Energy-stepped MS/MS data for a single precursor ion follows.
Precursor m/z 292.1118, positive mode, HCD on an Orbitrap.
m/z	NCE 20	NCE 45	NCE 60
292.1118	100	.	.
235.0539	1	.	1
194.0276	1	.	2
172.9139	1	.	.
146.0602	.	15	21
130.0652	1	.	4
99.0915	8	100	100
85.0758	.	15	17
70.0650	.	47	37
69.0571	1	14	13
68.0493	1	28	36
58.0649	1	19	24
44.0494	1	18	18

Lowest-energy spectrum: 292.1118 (C14H18N3O2S+) on top. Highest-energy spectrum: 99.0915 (C5H11N2+) on top.
Ionization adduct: [M+H]+. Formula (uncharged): C14H17N3O2S. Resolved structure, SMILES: O=S(=O)(c1cccc2cnccc12)N1CCCNCC1. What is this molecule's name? Fasudil.
